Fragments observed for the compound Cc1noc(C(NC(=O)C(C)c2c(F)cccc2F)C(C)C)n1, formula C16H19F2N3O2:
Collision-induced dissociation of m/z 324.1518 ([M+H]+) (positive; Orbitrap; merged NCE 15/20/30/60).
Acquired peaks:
141.051	999	C8H7F2+
72.081	771	C4H10N+
121.044	584	C8H6F+
156.113	520	C7H14N3O+
324.152	308	C16H20F2N3O2+
129.044	176
139.087	145	C7H11N2O+
55.054	145	C4H7+
91.054	123	C7H7+
119.049	99
240.120	81	C13H16F2NO+
101.038	32	C8H5+
306.141	24	C16H18F2N3O+
